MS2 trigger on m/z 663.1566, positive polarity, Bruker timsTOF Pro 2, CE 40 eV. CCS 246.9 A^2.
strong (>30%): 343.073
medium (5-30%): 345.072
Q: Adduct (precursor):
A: [2M+Na]+
Q: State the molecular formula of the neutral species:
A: C15H16N2O4S
